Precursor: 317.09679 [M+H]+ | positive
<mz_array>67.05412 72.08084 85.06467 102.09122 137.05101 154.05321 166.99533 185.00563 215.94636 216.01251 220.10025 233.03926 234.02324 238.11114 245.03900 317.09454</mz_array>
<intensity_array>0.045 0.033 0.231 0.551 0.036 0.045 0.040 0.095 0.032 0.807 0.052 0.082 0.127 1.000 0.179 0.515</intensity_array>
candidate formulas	C13H17FN2O4S (+0.7 ppm), C16H14ClFN4 (+1.3 ppm), C12H15F2N4O2P (-1.8 ppm); 31 CHNOPSFCl formulas within 5 ppm
formula	C13H17FN2O4S
fragments	245.03900 C9H10FN2O3S+, 238.11114 C12H15FN2O2+, 233.03926 C8H10FN2O3S+, 216.01251 C8H7FNO3S+, 137.05101 C7H6FN2+, 102.09122 C5H12NO+, 85.06467 C5H9O+, 67.05412 C5H7+
smiles	CS(=O)(=O)Nc1ccc(F)cc1C(=O)NC1CCOCC1
instrument	Orbitrap ID-X
collision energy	NCE 20
